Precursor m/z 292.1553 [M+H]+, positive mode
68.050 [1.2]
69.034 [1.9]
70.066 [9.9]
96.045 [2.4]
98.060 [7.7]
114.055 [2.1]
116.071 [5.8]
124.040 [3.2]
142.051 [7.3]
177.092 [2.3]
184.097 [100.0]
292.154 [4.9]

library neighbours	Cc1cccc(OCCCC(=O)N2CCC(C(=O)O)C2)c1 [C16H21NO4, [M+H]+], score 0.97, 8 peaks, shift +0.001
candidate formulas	C9H18F5N5 (-0.7 ppm), C16H21NO4 (+3.3 ppm), C6H20ClF2N9 (-6.2 ppm), C10H22N5O3P (+6.9 ppm); 18 CHNOPSFCl formulas within 10 ppm
formula	C16H21NO4
fragments	184.097 C9H14NO3+; 142.051 C6H8NO3+; 124.040 C6H6NO2+; 116.071 C5H10NO2+; 98.060 C5H8NO+; 70.066 C4H8N+
diagnostic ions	70.066 = pyrrolinium (proline/pyrrolidine immonium)
smiles	Cc1ccccc1OCCCC(=O)N1CCC(C(=O)O)C1
instrument	Bruker timsTOF Pro 2
collision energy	stepped 20/40/60 eV
ccs	170.9
